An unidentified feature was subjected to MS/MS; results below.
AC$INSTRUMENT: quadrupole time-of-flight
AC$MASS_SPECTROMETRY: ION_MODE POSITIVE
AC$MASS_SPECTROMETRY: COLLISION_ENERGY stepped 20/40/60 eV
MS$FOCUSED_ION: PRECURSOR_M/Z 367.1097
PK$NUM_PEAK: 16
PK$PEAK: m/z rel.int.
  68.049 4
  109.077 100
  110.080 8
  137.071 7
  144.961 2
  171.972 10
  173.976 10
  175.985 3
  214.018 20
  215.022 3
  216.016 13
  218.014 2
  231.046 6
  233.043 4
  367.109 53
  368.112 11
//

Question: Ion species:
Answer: [M+H]+
Question: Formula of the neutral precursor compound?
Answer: C17H20Cl2N4O
Question: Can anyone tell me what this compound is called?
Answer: N-[1-(2,4-dichlorophenyl)pyrrolidin-3-yl]-2-(1,3-dimethyl-1H-pyrazol-4-yl)acetamide
Question: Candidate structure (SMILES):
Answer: Cc1nn(C)cc1CC(=O)NC1CCN(c2ccc(Cl)cc2Cl)C1
